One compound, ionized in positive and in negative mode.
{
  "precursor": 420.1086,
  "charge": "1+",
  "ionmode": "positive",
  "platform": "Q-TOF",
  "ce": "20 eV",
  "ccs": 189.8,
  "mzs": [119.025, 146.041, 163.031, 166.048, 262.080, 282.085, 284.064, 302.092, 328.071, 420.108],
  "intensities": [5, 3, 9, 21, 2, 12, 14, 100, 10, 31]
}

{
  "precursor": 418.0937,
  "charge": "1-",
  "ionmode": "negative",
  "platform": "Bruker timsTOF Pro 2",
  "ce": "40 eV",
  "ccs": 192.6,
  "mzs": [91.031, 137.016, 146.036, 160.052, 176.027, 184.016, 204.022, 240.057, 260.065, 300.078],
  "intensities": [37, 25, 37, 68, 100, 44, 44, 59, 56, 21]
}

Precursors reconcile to 419.1013 from 420.1086 as [M+H]+, 419.1010 from 418.0937 as [M-H]-.
What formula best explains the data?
C19H13F4N5O2
Note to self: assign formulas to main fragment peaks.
from the [M-H]- precursor, 260.065 C13H8F2N3O-; 240.057 C13H7FN3O-; 146.036 C7H4N3O-
Compound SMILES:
N#Cc1ccc(C(=O)N2CCC(c3nc(-c4ccc(F)cc4)no3)(C(F)(F)F)C2)[nH]1
